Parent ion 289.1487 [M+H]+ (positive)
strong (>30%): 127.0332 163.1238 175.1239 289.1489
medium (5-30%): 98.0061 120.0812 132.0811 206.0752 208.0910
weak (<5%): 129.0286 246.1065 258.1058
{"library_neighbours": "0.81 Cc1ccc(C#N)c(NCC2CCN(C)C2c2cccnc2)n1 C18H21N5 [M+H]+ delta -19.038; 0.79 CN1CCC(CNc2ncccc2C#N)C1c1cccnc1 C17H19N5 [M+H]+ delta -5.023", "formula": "C15H20N4S", "fragments": "175.1239 C11H15N2+, 163.1238 C10H15N2+, 127.0332 C5H7N2S+", "groups": "secondary amine, tertiary amine, pyridine, pyrrolidine, thiazole", "smiles": "CN1CCC(CNCc2cscn2)C1c1cccnc1", "name": "{[(2R,3S)-1-methyl-2-(pyridin-3-yl)pyrrolidin-3-yl]methyl}[(1,3-thiazol-4-yl)methyl]amine", "instrument": "Bruker timsTOF Pro 2", "collision_energy": "20 eV", "ccs": "163.3"}
